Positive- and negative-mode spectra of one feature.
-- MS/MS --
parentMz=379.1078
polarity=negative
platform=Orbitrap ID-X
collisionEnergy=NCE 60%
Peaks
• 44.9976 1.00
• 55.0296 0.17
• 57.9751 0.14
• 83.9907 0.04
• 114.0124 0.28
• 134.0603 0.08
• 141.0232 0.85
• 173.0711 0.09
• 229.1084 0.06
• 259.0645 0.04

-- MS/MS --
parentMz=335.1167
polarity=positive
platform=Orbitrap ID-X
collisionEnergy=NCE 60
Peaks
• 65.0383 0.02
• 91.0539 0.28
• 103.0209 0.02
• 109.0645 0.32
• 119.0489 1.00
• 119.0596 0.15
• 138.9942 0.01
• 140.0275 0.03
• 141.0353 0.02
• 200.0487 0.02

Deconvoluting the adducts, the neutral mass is 334.1096 from 379.1078 as [M+HCOO]-, 334.1094 from 335.1167 as [M+H]+.
Question: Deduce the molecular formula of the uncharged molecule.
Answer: C15H18N4O3S
Question: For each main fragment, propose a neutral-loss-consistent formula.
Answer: from the [M+HCOO]- precursor, 44.9976 CHO2-
Question: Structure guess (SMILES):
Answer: COC(=O)CSc1nnc(CNC(=O)c2cccc(C)c2)n1C
